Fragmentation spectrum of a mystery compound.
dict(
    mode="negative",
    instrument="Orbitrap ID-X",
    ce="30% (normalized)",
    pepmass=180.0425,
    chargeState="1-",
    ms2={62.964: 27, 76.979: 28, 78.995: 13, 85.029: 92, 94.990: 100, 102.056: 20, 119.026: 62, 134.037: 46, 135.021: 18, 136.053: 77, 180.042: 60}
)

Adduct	[M-H]-
Precursor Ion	C5H11NO4P-
Fragments	136.053 C4H11NO2P-, 119.026 C4H8O2P-, 85.029 C4H5O2-
Neutral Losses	CO2 (carbon dioxide) to 136.053
Formula	C5H12NO4P
Groups	carboxylic acid, primary amine
Smiles	CP(=O)(O)CCC(N)C(=O)O
Name	Phosphinothricin
